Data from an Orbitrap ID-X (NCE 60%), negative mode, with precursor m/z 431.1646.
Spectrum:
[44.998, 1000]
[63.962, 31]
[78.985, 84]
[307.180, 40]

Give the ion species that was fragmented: [M+HCOO]-. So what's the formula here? C21H26N2O3S. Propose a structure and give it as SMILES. C1Cc2ccc(N(CC(=O)NC3CCCCC3)S(C)(=O)=O)c3cccc1c23.
